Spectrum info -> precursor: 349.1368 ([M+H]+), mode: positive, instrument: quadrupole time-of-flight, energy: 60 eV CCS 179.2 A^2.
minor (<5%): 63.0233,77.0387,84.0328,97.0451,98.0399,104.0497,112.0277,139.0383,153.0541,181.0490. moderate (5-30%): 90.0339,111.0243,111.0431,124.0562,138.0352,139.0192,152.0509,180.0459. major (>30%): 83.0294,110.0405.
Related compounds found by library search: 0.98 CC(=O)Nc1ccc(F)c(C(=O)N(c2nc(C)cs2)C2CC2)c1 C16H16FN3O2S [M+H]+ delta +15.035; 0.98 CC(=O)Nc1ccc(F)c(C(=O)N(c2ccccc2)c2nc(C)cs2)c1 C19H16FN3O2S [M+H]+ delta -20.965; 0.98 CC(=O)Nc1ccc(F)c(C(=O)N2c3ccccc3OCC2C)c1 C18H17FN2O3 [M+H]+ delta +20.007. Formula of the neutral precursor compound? C18H18F2N2O3. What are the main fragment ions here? 180.0459 C9H7FNO2+; 152.0509 C8H7FNO+; 139.0192 C7H4FO2+; 138.0352 C7H5FNO+; 111.0243 C6H4FO+; 110.0405 C6H5FN+; 90.0339 C6H4N+; 83.0294 C5H4F+. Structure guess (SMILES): CC(=O)Nc1ccc(F)c(C(=O)Nc2cc(F)ccc2OC(C)C)c1.
